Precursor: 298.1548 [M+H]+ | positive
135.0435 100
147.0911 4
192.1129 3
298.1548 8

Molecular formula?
C17H19N3O2
Diagnostic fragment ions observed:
135.0435 = methylenedioxybenzyl or methoxybenzoyl
Sum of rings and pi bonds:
10
Which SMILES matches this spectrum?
COc1ccccc1C(=O)NC1CCN(c2ccccn2)C1
What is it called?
2-methoxy-N-[1-(pyridin-2-yl)pyrrolidin-3-yl]benzamide
Instrument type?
Orbitrap ID-X
Which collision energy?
NCE 30
